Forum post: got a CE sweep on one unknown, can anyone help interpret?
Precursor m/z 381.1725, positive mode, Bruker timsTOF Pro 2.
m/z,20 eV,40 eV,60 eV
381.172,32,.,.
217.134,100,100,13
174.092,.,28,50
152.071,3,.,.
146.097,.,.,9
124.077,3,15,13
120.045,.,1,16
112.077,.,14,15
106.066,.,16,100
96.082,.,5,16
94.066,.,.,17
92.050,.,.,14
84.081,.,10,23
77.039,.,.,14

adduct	[M+H]+
fragments	217.134 C13H17N2O+, 112.077 C6H10NO+, 96.082 C6H10N+, 84.081 C5H10N+, 77.039 C6H5+
formula	C21H21FN4O2
smiles	O=C(Nc1ccccc1)C1CCCN(Cc2nc(-c3ccc(F)cc3)no2)C1
name	1-{[3-(4-fluorophenyl)-1,2,4-oxadiazol-5-yl]methyl}-N-phenylpiperidine-3-carboxamide
